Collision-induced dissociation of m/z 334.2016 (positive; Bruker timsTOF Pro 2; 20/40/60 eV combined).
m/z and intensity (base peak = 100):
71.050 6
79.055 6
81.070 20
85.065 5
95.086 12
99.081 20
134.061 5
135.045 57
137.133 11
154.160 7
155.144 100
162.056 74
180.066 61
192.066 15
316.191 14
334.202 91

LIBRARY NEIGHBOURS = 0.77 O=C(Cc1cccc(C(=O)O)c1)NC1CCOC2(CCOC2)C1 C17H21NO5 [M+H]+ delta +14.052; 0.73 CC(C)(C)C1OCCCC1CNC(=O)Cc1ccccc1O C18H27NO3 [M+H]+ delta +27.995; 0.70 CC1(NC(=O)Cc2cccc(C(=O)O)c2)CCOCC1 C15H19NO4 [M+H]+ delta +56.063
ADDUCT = [M+H]+
CANDIDATE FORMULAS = C19H27NO4 (+0.9 ppm), C16H28FNO5 (-2.5 ppm), C20H23N5 (-3.1 ppm), C13H28N5O3P (+4.0 ppm); 21 CHNOPSFCl formulas within 10 ppm
FORMULA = C19H27NO4
FRAGMENTS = 316.191 C19H26NO3+, 192.066 C10H10NO3+, 180.066 C9H10NO3+, 162.056 C9H8NO2+, 155.144 C10H19O+, 135.045 C8H7O2+, 99.081 C6H11O+, 81.070 C6H9+
SMILES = O1CCCC(CNC(=O)Cc2cccc(C(=O)O)c2)C1C(C)(C)C
NAME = 3-({[(2-tert-butyloxan-3-yl)methyl]carbamoyl}methyl)benzoic acid
